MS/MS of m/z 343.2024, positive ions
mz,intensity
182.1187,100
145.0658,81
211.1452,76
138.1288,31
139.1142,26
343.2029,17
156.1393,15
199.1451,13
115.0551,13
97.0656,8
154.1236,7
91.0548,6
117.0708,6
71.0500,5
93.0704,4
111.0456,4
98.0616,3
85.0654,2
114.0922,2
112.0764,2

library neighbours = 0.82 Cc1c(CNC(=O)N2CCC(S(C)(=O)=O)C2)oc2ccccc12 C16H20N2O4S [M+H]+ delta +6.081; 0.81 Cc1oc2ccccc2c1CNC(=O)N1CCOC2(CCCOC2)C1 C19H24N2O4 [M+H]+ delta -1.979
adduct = [M+H]+
formula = C20H26N2O3
rdbe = 9
smiles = Cc1oc2ccccc2c1CNC(=O)N1CC(C)(C)C1C1CCCO1
instrument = Bruker timsTOF Pro 2
collision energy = stepped 20/40/60 eV
ccs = 185.5
